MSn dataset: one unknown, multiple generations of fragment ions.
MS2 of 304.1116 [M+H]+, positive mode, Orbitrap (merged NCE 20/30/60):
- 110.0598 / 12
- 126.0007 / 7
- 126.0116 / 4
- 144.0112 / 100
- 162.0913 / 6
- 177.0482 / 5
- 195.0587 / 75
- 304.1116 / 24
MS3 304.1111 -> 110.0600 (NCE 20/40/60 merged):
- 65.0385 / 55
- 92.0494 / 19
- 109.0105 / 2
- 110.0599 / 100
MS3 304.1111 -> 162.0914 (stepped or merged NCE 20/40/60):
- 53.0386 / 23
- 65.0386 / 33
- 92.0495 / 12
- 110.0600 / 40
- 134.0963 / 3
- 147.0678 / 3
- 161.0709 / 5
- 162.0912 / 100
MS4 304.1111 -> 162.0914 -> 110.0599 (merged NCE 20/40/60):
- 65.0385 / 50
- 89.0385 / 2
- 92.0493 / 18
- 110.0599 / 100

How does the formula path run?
C15H18N3O2S+ -(C9H10N2OS)-> C6H8NO+
C15H18N3O2S+ -(C5H6N2OS)-> C10H12NO+ -(C4H4)-> C6H8NO+
Formula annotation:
C15H17N3O2S
In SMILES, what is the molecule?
Cc1ccc(OC2CCN(C(=O)c3csc(C)n3)C2)nc1
